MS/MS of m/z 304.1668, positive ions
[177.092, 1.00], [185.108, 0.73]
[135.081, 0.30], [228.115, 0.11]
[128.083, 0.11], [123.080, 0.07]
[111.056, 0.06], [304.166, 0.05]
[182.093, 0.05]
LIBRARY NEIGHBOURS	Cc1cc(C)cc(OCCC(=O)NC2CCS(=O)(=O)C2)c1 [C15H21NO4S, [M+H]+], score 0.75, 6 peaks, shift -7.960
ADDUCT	[M+H]+
CANDIDATE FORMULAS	C14H26NO4P (-1.4 ppm), C10H23F2N3O5 (-3.5 ppm), C16H21N3O3 (+4.1 ppm), C10H22N7O2P (+7.5 ppm); 22 CHNOPSFCl formulas within 10 ppm
FORMULA	C16H21N3O3
GROUPS	amide; benzene ring
SMILES	Cc1cc(C)cc(OCCC(=O)NC(C)c2nc(C)no2)c1
NAME	3-(3,5-dimethylphenoxy)-N-[1-(3-methyl-1,2,4-oxadiazol-5-yl)ethyl]propanamide
INSTRUMENT	Bruker timsTOF Pro 2
COLLISION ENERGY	20 eV
CCS	171.1
